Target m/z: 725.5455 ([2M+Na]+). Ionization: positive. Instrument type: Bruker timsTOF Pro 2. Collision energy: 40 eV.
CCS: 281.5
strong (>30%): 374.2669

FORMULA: C21H37NO3
